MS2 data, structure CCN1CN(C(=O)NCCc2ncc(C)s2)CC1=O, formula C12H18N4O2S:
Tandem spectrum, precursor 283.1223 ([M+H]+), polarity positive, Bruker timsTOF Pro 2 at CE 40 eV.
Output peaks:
73.011  170; 113.030  50; 126.038  999; 128.034  55; 169.044  450
